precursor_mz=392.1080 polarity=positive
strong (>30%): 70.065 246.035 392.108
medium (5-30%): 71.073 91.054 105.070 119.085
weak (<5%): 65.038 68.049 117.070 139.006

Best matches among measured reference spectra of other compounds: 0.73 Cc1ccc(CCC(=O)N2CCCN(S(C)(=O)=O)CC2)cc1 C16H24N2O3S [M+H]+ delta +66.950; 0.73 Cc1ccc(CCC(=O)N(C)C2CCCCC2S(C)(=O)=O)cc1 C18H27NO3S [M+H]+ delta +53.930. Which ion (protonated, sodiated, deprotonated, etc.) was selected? [M+H]+. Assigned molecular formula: C20H22ClNO3S. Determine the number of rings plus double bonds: 10. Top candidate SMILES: Cc1ccccc1CCC(=O)N1CCC(S(=O)(=O)c2ccc(Cl)cc2)C1. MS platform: Orbitrap ID-X, MSn scans merged into one pseudo-MS2. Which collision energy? NCE 20/30/40/60 merged.
